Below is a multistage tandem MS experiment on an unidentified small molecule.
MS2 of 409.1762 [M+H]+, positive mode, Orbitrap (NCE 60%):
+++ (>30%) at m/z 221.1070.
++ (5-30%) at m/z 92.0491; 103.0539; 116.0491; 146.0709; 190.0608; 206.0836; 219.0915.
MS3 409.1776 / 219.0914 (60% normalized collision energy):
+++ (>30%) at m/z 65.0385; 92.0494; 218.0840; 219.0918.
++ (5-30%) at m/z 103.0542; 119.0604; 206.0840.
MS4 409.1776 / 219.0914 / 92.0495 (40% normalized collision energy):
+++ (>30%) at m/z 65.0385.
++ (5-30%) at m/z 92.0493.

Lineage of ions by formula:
C24H21N6O+, minus C9H10N4O gives C15H11N2+
1. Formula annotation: C24H20N6O
2. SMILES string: O=C(NC(Cc1ccccc1)c1nc2ccccc2[nH]1)c1cc(-c2ccccn2)n[nH]1
